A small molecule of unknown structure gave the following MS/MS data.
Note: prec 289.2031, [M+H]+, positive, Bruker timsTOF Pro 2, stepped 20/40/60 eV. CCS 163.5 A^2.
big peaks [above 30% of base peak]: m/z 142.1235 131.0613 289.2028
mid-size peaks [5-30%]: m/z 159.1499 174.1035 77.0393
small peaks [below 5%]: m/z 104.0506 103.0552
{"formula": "C16H24N4O", "name": "[1-(2-{[(1H-indazol-7-yl)methyl]amino}ethyl)piperidin-4-yl]methanol", "smiles": "OCC1CCN(CCNCc2cccc3cn[nH]c23)CC1"}
